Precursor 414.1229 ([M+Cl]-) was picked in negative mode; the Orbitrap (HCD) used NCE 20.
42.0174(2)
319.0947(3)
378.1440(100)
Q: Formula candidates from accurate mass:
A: C21H21N3O4 (+0.8 ppm), C9H21F4N9OS (+2.4 ppm), C11H28ClFN5O4P (-4.3 ppm); 46 CHNOPSFCl formulas within 5 ppm
Q: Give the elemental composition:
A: C21H21N3O4
Q: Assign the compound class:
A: Benzodiazines
Q: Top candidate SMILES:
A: C#Cc1cccc(Nc2ncnc3cc(OCCOC)c(OCCO)cc23)c1
